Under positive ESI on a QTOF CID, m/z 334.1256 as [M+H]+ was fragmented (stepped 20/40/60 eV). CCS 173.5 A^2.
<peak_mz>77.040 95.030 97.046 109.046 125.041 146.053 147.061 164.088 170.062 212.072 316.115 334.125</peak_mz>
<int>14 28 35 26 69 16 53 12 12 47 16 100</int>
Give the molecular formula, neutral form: C18H17F2NO3. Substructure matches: amide, alcohol, benzene ring, pyrrolidine, aryl fluoride. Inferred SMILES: Fc1ccccc1OCC(=O)N1CC(O)CC1c1ccc(F)cc1.
